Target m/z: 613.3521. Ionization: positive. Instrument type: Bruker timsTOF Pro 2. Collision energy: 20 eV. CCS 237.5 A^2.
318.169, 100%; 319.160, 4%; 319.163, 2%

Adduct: [2M+Na]+
Formula: C14H22FN5O
Precursor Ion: C28H44F2N10NaO2+
